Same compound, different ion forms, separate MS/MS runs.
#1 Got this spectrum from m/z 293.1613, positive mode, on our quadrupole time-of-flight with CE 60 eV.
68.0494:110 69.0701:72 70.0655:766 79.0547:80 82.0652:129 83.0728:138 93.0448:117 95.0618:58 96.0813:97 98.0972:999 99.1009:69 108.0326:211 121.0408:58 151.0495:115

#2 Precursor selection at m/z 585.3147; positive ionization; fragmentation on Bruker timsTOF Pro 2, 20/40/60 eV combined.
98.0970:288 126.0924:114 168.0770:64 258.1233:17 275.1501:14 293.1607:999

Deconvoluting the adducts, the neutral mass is 292.1540 from 293.1613 as [M+H]+; 292.1537 from 585.3147 as [2M+H]+.
Formula: C14H20N4O3
Fragments: from the [M+H]+ precursor, 108.0326 C5H4N2O+, 98.0972 C6H12N+, 83.0728 C5H9N+, 82.0652 C5H8N+, 70.0655 C4H8N+
Smiles: COc1ncc(NC(=O)C2(C)CCCNC2)cc1C(N)=O
